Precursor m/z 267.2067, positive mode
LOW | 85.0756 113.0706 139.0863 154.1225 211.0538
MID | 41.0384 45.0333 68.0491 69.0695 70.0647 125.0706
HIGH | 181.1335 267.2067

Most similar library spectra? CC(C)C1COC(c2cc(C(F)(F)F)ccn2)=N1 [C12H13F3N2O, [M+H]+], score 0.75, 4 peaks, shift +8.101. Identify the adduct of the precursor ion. [M+H]+. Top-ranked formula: C15H26N2O2. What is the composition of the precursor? C15H27N2O2+. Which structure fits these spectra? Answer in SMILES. CC(C)C1COC(C(C)(C)C2=NC(C(C)C)CO2)=N1. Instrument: Orbitrap ID-X. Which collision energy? NCE 20/45/60 merged.
